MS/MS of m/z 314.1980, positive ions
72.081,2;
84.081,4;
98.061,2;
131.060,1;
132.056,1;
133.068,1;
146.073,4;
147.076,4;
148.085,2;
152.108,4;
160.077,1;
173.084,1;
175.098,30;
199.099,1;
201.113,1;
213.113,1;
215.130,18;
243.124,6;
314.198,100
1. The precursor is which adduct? [M+H]+
2. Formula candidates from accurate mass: C17H23N5O (+1.5 ppm), C16H27NO5 (+5.7 ppm), C10H28N5O4P (+9.0 ppm); 17 CHNOPSFCl formulas within 10 ppm
3. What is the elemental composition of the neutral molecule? C17H23N5O
4. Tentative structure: Cc1nn(C)c2nccc(N3CCC(C(=O)N4CCCC4)C3)c12
5. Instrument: Bruker timsTOF Pro 2
6. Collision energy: stepped 20/40/60 eV
7. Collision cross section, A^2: 177.6
